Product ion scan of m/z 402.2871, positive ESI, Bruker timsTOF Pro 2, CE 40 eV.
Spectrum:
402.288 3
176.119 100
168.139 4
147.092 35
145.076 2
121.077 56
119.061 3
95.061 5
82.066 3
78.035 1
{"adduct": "[M+H]+", "formula": "C22H35N5O2", "smiles": "N(C(=O)CCN1CCN(c2ccccn2)CC1)C1CC(N2CCOCC2)C1(C)C"}
